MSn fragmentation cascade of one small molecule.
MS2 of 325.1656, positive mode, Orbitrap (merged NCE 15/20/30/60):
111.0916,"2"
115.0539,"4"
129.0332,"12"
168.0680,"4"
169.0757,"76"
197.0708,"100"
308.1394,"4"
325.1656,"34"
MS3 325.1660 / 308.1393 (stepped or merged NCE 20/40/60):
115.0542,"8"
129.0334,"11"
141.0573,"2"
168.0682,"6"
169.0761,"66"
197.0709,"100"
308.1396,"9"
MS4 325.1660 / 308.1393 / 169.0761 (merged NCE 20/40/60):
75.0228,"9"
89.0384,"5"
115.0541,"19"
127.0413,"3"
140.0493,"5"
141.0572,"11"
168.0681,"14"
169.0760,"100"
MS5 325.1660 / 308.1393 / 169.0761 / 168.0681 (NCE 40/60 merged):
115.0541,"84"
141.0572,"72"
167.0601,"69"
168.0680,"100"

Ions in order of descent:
C18H21N4O2+, minus H3N gives C18H18N3O2+, minus C7H9NO2 gives C11H9N2+, minus H gives C11H8N2+
ADDUCT: [M+H]+
FORMULA: C18H20N4O2
SMILES: Cc1ccc(-c2ccc(C(=O)NC3CCC(C(N)=O)C3)cc2)nn1
